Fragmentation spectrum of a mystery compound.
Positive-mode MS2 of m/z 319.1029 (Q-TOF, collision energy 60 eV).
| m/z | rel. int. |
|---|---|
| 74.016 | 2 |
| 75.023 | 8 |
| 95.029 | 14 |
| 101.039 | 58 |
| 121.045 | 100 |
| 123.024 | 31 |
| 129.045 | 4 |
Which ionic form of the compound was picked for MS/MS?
[M+H]+
MolecularFormula:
C15H15FN4OS
Structure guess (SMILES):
CCCc1nnc(SCc2ncc(-c3ccc(F)cc3)o2)[nH]1
